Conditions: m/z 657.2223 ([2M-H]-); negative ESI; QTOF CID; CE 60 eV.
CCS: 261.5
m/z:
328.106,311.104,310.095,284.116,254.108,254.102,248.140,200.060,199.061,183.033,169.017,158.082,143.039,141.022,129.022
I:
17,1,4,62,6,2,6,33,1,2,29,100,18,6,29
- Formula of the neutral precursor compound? C14H20ClN3O4
- Main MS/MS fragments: 200.060 C8H11ClN3O-, 169.017 C7H6ClN2O-, 158.082 C7H12NO3-, 143.039 C6H8ClN2-, 129.022 C5H6ClN2-
- Deduced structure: Cc1nn(CC(=O)N(CC(=O)O)C2CCOCC2)c(C)c1Cl
